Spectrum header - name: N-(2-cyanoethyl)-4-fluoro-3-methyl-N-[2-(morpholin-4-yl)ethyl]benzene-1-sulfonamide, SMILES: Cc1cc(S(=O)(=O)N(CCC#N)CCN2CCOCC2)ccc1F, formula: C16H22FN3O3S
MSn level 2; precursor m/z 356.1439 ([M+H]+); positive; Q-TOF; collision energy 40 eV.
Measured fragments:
Small peaks (up to 5%)	70.066 [C4H8N+] 86.097 [C5H12N+]
Mid-size peaks (5 to 30%)	84.081 [C5H10N+] 137.052 269.076 [C12H14FN2O2S+] 356.145 [C16H23FN3O3S+]
Big peaks (over 30%)	100.076 [C5H10NO+] 109.045 [C7H6F+] 114.092 [C6H12NO+] 173.007 [C7H6FO2S+]
Ion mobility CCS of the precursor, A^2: 176.7
